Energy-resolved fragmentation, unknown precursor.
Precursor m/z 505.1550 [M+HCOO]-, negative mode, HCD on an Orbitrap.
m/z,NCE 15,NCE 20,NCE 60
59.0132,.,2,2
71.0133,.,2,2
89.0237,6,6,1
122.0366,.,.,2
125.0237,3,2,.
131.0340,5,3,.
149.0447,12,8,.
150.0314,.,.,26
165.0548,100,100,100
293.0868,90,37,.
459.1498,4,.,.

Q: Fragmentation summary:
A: 293.0868 C11H17O9-; 165.0548 C9H9O3-; 150.0314 C8H6O3-; 149.0447 C5H9O5-
Q: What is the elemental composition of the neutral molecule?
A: C20H28O12
Q: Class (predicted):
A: Organic oxygen compounds > Organooxygen compounds
Q: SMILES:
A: COc1ccc(C(C)=O)c(OC2OC(COC3OCC(O)C(O)C3O)C(O)C(O)C2O)c1
Q: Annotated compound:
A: Paeonolide
